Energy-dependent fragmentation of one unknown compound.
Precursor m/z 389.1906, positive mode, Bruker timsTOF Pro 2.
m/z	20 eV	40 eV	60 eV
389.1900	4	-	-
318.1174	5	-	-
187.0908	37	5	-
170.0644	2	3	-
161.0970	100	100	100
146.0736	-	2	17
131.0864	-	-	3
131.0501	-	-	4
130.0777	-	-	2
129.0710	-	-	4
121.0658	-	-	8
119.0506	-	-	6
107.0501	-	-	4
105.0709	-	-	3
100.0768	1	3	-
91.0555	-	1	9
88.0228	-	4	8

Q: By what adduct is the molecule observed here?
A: [M+H]+
Q: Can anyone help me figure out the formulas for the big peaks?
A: 187.0908 C8H15N2OS+, 161.0970 C11H13O+, 146.0736 C10H10O+
Q: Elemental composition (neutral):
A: C21H28N2O3S
Q: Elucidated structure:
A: COc1ccc2c(c1)CCCC2CC(=O)N1CSCC1C(=O)NCC1CC1
Q: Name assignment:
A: N-(cyclopropylmethyl)-3-[2-(6-methoxy-1,2,3,4-tetrahydronaphthalen-1-yl)acetyl]-1,3-thiazolidine-4-carboxamide
